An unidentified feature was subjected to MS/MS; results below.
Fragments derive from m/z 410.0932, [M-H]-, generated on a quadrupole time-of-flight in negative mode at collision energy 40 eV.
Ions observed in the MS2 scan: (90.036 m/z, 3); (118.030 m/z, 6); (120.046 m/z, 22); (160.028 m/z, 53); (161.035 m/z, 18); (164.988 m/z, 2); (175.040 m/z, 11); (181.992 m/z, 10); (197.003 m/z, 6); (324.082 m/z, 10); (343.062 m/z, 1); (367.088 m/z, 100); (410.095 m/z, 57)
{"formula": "C19H17N5O4S", "smiles": "O=c1[nH]c(=O)c2cc(S(=O)(=O)NCc3cccc(Cn4ccnc4)c3)ccc2[nH]1"}
